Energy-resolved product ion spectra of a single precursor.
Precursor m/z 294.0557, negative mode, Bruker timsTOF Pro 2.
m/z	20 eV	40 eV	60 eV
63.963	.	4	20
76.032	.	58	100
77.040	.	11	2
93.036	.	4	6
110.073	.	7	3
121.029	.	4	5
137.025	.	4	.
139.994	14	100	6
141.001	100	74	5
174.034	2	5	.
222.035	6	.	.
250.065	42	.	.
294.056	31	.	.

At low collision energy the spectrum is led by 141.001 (C6H5O2S-); at high energy, 76.032 (C6H4-) takes over.
1. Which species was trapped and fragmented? [M-H]-
2. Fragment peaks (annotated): 250.065 C11H12N3O2S-, 141.001 C6H5O2S-, 139.994 C4H2N3OS-, 77.040 C6H5-, 76.032 C6H4-, 63.963 O2S-
3. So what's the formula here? C12H13N3O4S
4. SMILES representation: CCn1cc(NS(=O)(=O)c2ccc(C(=O)O)cc2)cn1
